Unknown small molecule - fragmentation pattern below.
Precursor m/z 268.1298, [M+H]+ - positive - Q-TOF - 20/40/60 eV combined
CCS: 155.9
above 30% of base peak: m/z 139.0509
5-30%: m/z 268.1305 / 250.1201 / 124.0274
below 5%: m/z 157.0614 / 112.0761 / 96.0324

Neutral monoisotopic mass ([M+H]+): 268.1298 - 1.0073 = 267.1225 Da
Only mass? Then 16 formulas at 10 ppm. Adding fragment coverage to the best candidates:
C9H18FN3O5 -2.0 ppm, 1%
C12H17N3O4 +2.3 ppm, 100%
C10H19F2N3OS +3.1 ppm, 10%
C10H14FN7O -7.0 ppm, 4%
C12H18ClN5 -9.5 ppm, 2%
The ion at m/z 139.0509 discriminates the candidates: C12H17N3O4 gives C6H7N2O2+, while C10H19F2N3OS offers no subformula.
In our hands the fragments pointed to C12H17N3O4: +2.3 ppm, RDBE 6.
Which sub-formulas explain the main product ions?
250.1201 C12H16N3O3+, loss of water (H2O)
139.0509 C6H7N2O2+, loss of C6H11NO2
124.0274 C5H4N2O2+, loss of C7H14NO2
Proposed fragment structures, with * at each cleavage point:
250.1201 *C(=O)C1CCCN(C(=O)c2cc(OC)n(C)n2)C1
139.0509 *C(=O)c1cc(OC)n(C)n1
Identity: (3S)-1-(5-methoxy-1-methyl-1H-pyrazole-3-carbonyl)piperidine-3-carboxylic acid, C12H17N3O4, structure N1(C(=O)c2cc(OC)n(C)n2)CCCC(C(=O)O)C1.
